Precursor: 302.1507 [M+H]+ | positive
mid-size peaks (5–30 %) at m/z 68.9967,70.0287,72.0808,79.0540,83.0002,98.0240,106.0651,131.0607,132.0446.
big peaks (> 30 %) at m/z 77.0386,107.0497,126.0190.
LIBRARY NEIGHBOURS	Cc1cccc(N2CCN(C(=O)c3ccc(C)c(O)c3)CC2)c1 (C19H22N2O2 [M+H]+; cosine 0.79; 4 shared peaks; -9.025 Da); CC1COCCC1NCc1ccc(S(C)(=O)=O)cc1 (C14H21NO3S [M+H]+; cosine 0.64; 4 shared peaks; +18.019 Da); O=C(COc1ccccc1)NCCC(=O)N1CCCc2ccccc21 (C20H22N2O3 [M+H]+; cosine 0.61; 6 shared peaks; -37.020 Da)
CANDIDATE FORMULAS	C9H19N9OS (+0.3 ppm), C16H19N3O3 (+2.6 ppm), C11H25FNO5P (-6.7 ppm), C16H22ClF2N (+8.4 ppm); 30 CHNOPSFCl formulas within 10 ppm
FORMULA	C16H19N3O3
FRAGMENTS	132.0446 C8H6NO+, 126.0190 C5H4NO3+, 106.0651 C7H8N+, 83.0002 C3HNO2+, 79.0540 C6H7+, 77.0386 C6H5+, 70.0287 C3H4NO+, 68.9967 C3HO2+
GROUPS	amide; methoxy; tertiary amine; benzene ring; pyrrolidine
SMILES	COc1cc(C(=O)Nc2ccc(CN3CCCC3)cc2)on1
INSTRUMENT	Bruker timsTOF Pro 2
COLLISION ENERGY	60 eV
CCS	181.7
